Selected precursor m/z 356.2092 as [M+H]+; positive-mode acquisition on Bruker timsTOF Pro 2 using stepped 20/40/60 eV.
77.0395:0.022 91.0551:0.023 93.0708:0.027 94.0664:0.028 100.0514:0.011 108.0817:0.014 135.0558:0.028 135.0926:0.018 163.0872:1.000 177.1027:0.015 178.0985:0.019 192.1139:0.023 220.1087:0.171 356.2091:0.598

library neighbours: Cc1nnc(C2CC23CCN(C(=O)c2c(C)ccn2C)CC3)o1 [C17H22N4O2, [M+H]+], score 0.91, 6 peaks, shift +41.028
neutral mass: 355.2008
candidate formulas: C19H25N5O2 (+3.1 ppm), C11H29N7O4S (+4.9 ppm), C14H26ClN9 (+5.5 ppm); 33 CHNOPSFCl formulas within 10 ppm
formula: C19H25N5O2
precursor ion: C19H26N5O2+
fragments: 220.1087 C11H14N3O2+, 163.0872 C9H11N2O+
groups: amide; pyrrolidine; pyrazole
smiles: Cc1nnc(C23CCCC2CN(C(=O)c2c4c(nn2C)CCCC4)C3)o1
